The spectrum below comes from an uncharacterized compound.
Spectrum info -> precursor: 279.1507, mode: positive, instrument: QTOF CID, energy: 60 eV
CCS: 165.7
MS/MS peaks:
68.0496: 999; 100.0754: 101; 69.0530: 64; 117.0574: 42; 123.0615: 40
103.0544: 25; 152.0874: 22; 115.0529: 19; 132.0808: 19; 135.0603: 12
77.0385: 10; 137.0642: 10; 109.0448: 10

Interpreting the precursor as [M+H]+ gives M = 279.1507 - 1.0073, i.e. 278.1434 Da.
Formula: C15H19FN2O2, +1.3 ppm, RDBE 7 (one of 13 candidates at 10 ppm).
Fragment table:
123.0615 C8H8F+, loss of C7H12N2O2
117.0574 C8H7N+, loss of C7H13FNO2
100.0754 C5H10NO+, loss of C10H10FNO
68.0496 C4H6N+, loss of C11H14FNO2
Give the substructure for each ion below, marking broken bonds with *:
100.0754 *C1CC(OC)CN1
68.0496 *C1CNC(*)C1
The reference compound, COC1CNC(C(=O)N2CCc3cc(F)ccc3C2)C1, has the formula C15H19FN2O2.
